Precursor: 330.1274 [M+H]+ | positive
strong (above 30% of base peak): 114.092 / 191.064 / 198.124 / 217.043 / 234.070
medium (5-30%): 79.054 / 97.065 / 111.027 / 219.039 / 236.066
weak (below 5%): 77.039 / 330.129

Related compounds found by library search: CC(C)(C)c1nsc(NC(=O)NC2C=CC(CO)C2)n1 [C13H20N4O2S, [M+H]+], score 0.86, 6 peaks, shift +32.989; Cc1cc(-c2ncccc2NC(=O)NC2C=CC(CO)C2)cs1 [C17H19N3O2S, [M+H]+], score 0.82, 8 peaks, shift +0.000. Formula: C17H19N3O2S. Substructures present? alcohol; urea; benzene ring; thiazole. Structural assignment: O=C(Nc1nc(Cc2ccccc2)cs1)NC1C=CC(CO)C1. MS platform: Bruker timsTOF Pro 2. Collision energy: 20 eV. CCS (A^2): 178.6.
